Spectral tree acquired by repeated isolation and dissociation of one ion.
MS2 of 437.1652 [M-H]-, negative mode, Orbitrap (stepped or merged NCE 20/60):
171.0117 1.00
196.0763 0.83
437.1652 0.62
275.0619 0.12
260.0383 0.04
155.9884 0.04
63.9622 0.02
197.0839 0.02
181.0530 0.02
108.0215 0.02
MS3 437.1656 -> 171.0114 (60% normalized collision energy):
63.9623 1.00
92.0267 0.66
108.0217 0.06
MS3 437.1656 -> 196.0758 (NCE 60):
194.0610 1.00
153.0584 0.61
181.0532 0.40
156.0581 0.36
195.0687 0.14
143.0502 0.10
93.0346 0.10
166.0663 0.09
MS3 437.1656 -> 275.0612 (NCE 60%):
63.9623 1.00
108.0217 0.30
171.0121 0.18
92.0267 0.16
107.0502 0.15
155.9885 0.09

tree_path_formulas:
C23H25N4O3S- -(C16H18N4)-> C7H7O3S-
Formula	C23H26N4O3S
Smiles	COc1ccc(S(=O)(=O)Nc2ccc(CN3CCN(c4ccccn4)CC3)cc2)cc1
